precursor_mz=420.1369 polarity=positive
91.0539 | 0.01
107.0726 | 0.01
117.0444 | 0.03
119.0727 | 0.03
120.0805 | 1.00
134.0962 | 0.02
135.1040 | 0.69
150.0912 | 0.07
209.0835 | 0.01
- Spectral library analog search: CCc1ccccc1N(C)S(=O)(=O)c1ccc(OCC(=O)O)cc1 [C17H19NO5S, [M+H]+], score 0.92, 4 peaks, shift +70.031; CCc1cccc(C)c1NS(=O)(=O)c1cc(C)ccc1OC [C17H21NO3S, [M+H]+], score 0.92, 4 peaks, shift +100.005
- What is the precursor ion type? [M+H]+
- State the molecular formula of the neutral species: C23H21N3O3S
- Sum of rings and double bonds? 15
- Contained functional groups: aniline nitrogen; sulfonamide; benzene ring
- Assigned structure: CCc1ccccc1N(C)S(=O)(=O)c1ccccc1-c1nc(-c2ccccc2)no1
- Record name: N-(2-ETHYLPHENYL)-N-METHYL-2-(3-PHENYL-1,2,4-OXADIAZOL-5-YL)BENZENE-1-SULFONAMIDE
- Instrument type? Orbitrap ID-X
- CE: NCE 60
